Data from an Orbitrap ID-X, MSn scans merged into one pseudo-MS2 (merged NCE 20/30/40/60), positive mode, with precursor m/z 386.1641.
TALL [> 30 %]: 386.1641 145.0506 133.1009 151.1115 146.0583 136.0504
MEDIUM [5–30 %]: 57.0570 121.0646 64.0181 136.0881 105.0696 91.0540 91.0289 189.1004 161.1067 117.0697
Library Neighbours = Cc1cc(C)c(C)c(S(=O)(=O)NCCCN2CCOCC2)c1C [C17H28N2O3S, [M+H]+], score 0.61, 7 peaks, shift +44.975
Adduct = [M+H]+
Formula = C19H23N5O2S
Groups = nitrile, sulfonamide, benzene ring
Smiles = N(C)(C1CN(c2nccnc2C#N)C1)S(=O)(=O)c1c(C)c(C)cc(C)c1C
